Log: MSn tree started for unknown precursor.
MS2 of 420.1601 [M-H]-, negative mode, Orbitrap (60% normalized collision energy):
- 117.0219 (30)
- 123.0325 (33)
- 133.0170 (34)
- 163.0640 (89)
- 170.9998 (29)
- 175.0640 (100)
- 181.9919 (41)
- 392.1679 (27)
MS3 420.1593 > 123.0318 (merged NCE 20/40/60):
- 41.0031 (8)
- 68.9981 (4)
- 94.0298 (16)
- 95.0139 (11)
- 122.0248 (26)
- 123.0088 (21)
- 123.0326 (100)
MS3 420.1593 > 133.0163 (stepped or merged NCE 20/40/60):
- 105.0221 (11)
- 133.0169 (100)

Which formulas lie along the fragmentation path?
C20H26N3O5S- -(C13H23N2O3S)-> C7H3NO2-
Elemental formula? C20H27N3O5S. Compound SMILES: CCC1Oc2ccc(S(=O)(=O)N3CCC(C(=O)N4CCCC4)CC3)cc2NC1=O. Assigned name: 2-ETHYL-6-{[4-(PYRROLIDINE-1-CARBONYL)PIPERIDIN-1-YL]SULFONYL}-3,4-DIHYDRO-2H-1,4-BENZOXAZIN-3-ONE.
